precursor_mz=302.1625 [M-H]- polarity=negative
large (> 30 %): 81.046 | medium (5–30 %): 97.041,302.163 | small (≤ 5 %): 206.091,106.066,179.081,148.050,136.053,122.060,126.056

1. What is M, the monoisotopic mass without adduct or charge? 303.1695
2. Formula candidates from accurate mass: C15H21N5O2 (+0.8 ppm), C13H26N3O3P (-4.6 ppm), C15H26FNO2S (+9.7 ppm); 14 CHNOPSFCl formulas within 10 ppm
3. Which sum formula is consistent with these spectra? C15H21N5O2
4. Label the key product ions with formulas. 97.041 C4H5N2O-, 81.046 C4H5N2-
5. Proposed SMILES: Cc1cnn(CC2CCCN2CC(=O)Nc2cc(C)no2)c1
6. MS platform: Bruker timsTOF Pro 2
7. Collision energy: 40 eV
8. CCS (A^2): 174.6
